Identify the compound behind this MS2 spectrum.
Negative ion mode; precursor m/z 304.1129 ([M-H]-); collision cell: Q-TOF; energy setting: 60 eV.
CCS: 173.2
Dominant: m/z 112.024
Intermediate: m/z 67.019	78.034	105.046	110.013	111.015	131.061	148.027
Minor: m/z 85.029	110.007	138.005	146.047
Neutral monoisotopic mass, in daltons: 305.1198. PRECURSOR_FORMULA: C15H18N3O2S-. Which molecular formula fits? C15H19N3O2S. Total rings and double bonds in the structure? 8. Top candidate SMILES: Cc1cscc1NC(=O)C1CCOC1c1cnn(C)c1C.
